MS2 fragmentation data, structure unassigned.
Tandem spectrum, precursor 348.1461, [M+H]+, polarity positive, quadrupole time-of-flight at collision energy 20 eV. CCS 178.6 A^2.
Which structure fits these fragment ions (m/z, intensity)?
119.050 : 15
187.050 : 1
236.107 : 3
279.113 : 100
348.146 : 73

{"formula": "C19H17N5O2", "smiles": "O=C(Nc1ccc2c(c1)C(=O)NCC2)c1ccc(Cn2cncn2)cc1"}
